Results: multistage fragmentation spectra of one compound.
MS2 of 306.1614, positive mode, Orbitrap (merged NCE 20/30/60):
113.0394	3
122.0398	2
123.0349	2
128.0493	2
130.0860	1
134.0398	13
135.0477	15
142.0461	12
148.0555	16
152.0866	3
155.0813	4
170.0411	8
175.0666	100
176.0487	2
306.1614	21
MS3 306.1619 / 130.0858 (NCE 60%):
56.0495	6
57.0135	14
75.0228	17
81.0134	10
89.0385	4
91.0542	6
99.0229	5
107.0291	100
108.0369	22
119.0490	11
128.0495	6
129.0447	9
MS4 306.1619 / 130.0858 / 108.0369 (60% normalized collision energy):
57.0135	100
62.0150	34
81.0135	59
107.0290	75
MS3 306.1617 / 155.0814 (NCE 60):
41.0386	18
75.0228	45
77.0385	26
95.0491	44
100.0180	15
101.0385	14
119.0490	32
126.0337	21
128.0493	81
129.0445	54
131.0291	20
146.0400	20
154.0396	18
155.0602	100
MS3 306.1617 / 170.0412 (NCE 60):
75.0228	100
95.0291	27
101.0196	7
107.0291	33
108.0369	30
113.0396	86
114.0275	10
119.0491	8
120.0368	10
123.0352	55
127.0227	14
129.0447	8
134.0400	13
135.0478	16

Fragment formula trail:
C16H21FN3O2+, minus C10H9FN2 gives C6H12NO2+
adduct	[M+H]+
formula	C16H20FN3O2
smiles	OCCC1COCCN1Cc1ccn(-c2cccc(F)c2)n1
